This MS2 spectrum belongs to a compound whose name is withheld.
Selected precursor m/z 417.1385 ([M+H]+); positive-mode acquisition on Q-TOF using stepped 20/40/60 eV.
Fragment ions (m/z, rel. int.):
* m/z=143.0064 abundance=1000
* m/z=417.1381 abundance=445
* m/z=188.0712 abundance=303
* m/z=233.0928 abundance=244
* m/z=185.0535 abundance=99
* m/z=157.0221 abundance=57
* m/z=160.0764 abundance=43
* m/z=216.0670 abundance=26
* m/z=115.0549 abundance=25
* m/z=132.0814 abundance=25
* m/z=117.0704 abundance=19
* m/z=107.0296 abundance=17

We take [M+H]+, so the intact neutral weighs 417.1385 - 1.0073 = 416.1312 Da.
formula_candidates=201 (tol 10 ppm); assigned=C22H22ClFN2O3; error=+2.2 ppm; rdbe=12
Which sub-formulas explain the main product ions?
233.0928 C12H13N2O3+, loss of C10H10ClF
185.0535 C10H11ClF+, loss of C12H12N2O3
143.0064 C7H5ClF+, loss of C15H18N2O3
Confirmed: COc1cccc2c(=O)c(C)c(C(=O)NC(c3ccc(Cl)cc3F)C(C)C)[nH]c12 (C22H22ClFN2O3).
